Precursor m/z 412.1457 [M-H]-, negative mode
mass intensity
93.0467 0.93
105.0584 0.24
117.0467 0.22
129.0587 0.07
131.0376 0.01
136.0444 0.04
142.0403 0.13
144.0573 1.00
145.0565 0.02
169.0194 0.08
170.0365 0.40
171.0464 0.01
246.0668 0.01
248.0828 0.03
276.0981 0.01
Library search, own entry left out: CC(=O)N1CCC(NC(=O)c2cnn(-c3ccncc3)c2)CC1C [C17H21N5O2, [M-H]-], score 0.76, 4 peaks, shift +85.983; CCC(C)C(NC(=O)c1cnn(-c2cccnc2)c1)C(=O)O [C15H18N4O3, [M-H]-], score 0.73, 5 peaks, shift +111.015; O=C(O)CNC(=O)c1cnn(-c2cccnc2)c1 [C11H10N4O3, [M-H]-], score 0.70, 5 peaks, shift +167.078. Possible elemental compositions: C20H23N5O3S (+2.0 ppm), C20H26ClF2N3S (+6.2 ppm), C11H24ClF4N7O3 (-8.6 ppm); 137 CHNOPSFCl formulas within 10 ppm. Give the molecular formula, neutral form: C20H23N5O3S. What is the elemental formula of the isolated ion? C20H22N5O3S-. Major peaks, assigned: 248.0828 C15H10N3O-; 170.0365 C9H4N3O-; 144.0573 C8H6N3-; 136.0444 C4H10NO2S-; 105.0584 C7H7N-. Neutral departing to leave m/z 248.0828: C5H12N2O2S. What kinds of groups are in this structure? amide; sulfonamide; benzene ring; pyridine; pyrazole. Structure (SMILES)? CCN(CC)S(=O)(=O)c1cc(NC(=O)c2cnn(-c3cccnc3)c2)ccc1C. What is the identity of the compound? N-[3-(diethylsulfamoyl)-4-methylphenyl]-1-(pyridin-3-yl)-1H-pyrazole-4-carboxamide. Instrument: Bruker timsTOF Pro 2. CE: 60 eV. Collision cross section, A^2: 205.7.
